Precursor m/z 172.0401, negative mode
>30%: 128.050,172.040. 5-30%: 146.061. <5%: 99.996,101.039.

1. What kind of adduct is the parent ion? [M-H]-
2. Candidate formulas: C10H7NO2 (-1.7 ppm), C5H8ClN5 (+3.2 ppm)
3. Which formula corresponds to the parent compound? C10H7NO2
4. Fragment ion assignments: 128.050 C9H6N-
5. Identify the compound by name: Isoquinoline-5-carboxylic acid
6. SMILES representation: O=C(O)c1cccc2cnccc12
7. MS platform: Orbitrap ID-X, MSn scans merged into one pseudo-MS2
8. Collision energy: stepped or merged NCE 15/20/40/60
